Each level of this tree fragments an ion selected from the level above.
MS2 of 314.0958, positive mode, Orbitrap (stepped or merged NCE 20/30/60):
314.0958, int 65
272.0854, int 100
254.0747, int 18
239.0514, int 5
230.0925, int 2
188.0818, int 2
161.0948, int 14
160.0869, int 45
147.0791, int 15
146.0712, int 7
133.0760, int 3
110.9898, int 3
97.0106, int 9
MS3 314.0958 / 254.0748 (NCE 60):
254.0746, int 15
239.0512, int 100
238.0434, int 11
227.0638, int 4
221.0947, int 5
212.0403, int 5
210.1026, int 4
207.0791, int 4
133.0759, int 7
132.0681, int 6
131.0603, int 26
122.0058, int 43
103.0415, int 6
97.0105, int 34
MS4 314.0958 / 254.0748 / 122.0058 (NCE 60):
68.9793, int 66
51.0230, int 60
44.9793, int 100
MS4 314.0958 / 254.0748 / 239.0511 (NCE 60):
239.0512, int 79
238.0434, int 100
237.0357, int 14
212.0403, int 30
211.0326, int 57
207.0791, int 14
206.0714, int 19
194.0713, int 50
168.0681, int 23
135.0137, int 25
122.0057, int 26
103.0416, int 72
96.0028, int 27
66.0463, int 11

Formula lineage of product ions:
C16H16N3O2S+, minus C2H4O2 gives C14H12N3S+, minus CH3 gives C13H9N3S+
- How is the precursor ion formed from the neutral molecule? [M+H]+
- Assigned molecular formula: C16H15N3O2S
- Propose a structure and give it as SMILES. CC(=O)N=c1n(C)c2ccccc2n1CC(=O)c1cccs1
